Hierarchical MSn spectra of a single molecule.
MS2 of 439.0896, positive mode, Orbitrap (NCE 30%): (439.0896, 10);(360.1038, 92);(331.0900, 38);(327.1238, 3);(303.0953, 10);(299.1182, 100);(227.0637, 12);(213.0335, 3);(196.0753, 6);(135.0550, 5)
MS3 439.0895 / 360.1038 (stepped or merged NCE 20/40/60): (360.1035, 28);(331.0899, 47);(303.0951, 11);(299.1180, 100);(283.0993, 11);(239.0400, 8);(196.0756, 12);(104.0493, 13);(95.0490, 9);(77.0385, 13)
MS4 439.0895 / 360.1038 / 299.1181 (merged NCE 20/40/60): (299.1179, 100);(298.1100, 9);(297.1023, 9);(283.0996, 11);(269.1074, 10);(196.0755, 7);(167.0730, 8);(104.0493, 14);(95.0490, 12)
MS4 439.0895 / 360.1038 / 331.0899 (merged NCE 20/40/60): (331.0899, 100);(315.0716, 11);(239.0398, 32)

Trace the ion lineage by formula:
C21H19N4O3S2+, minus CH3O2S gives C20H16N4OS+, minus HN2 gives C20H15N2OS+
{"adduct": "[M+H]+", "formula": "C21H18N4O3S2", "smiles": "CS(=O)(=O)N1N=C(c2ccco2)CC1c1cn(-c2ccccc2)nc1-c1cccs1"}
